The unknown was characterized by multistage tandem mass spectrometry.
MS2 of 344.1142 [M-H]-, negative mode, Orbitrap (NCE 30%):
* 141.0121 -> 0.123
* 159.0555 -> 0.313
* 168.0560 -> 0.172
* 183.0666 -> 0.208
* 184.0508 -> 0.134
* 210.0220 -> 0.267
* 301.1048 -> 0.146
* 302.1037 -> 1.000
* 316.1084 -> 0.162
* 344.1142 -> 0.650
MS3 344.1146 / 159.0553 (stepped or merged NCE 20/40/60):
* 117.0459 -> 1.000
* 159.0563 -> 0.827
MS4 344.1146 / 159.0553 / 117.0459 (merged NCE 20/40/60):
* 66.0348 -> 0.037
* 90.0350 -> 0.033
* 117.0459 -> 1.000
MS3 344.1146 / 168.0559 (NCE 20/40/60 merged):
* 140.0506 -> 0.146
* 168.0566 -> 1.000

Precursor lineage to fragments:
C19H14N5O2-, minus C9H8N2O2 gives C10H6N3-
1. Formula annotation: C19H15N5O2
2. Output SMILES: CC(=O)Nc1cccc(-c2nc(-c3cccc(-c4ccn[nH]4)c3)no2)c1
3. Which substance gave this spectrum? N-(3-{3-[3-(1H-PYRAZOL-5-YL)PHENYL]-1,2,4-OXADIAZOL-5-YL}PHENYL)ACETAMIDE
